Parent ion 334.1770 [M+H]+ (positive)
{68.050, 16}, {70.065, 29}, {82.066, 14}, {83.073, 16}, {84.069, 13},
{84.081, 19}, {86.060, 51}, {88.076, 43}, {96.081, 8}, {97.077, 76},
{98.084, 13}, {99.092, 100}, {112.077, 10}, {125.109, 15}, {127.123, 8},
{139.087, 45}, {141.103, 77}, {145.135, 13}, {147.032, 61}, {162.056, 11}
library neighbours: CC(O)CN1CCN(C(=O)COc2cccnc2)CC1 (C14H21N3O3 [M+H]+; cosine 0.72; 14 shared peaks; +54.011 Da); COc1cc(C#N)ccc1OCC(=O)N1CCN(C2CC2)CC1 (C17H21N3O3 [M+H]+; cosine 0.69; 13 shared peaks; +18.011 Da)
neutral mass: 333.1689
formula: C17H23N3O4
fragments: 147.032 C8H5NO2+; 141.103 C7H13N2O+; 139.087 C7H11N2O+; 99.092 C5H11N2+; 97.077 C5H9N2+; 88.076 C4H10NO+; 86.060 C4H8NO+; 70.065 C4H8N+
groups: amide; alcohol; methoxy; tertiary amine; nitrile; benzene ring; piperazine
smiles: COc1cc(C#N)ccc1OCC(=O)N1CCN(CC(C)O)CC1
instrument: Bruker timsTOF Pro 2
collision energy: 40 eV
ccs: 183.5
